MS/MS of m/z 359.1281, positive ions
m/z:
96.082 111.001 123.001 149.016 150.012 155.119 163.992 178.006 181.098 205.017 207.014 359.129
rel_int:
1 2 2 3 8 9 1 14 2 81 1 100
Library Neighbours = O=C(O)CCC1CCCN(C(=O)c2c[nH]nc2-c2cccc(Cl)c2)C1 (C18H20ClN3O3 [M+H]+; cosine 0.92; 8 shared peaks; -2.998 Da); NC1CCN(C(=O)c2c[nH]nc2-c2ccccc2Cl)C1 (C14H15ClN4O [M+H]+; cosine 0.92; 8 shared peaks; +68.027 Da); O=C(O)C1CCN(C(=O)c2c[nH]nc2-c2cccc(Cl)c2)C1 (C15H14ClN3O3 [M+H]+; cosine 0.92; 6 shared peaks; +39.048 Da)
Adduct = [M+H]+
Candidate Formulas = C11H21F2N4O5P (-2.6 ppm), C18H19ClN4O2 (+3.3 ppm), C15H23Cl2F3N2 (+5.0 ppm), C20H22O4S (-8.5 ppm); 94 CHNOPSFCl formulas within 10 ppm
Formula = C18H19ClN4O2
Groups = amide; lactam; benzene ring; piperidine; pyrazole; aryl chloride
Smiles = O=C1CC2(CCN(C(=O)c3c[nH]nc3-c3ccccc3Cl)CC2)CN1
Instrument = Bruker timsTOF Pro 2
Collision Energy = stepped 20/40/60 eV
